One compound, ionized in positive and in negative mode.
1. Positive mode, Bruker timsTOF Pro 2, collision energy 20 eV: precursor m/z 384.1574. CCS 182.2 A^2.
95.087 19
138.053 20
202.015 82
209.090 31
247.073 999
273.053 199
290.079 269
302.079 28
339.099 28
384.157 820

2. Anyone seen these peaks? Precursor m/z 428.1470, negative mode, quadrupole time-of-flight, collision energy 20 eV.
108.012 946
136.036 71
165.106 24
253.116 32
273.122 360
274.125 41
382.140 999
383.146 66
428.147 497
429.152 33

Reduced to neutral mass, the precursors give 383.1501 from 384.1574 as [M+H]+; 383.1488 from 428.1470 as [M+HCOO]-.
Question: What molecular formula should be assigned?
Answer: C15H24F3N3O3S
Question: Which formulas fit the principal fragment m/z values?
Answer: from the [M+H]+ precursor, 290.079 C8H15F3N3O3S+, 273.053 C8H12F3N2O3S+, 209.090 C8H12F3N2O+, 202.015 C5H7F3NO2S+
Question: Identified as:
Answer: (3S,4S)-N-[(cyclohex-1-en-1-yl)methyl]-3-(dimethylsulfamoyl)-4-(trifluoromethyl)pyrrolidine-1-carboxamide
Question: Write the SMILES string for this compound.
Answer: C(F)(F)(F)C1CN(C(=O)NCC2=CCCCC2)CC1S(=O)(=O)N(C)C
